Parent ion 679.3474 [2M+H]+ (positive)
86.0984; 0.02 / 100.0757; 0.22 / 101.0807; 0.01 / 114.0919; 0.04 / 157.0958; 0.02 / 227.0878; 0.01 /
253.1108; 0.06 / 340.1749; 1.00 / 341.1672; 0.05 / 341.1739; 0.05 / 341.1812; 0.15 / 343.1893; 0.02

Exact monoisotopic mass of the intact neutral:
339.1695
What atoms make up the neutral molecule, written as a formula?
C18H21N5O2
Annotated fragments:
340.1749 C18H22N5O2+; 114.0919 C6H12NO+; 100.0757 C5H10NO+
Key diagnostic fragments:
100.0757 = methylene-morpholinium
How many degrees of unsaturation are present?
11
Compound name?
(2R,6R)-2,4-dimethyl-6-(5-{4-[(1H-pyrazol-1-yl)methyl]phenyl}-1,3,4-oxadiazol-2-yl)morpholine
Best-matching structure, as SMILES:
c1ccn(Cc2ccc(-c3nnc(C4CN(C)CC(C)O4)o3)cc2)n1
Instrument:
Bruker timsTOF Pro 2
Energy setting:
stepped 20/40/60 eV
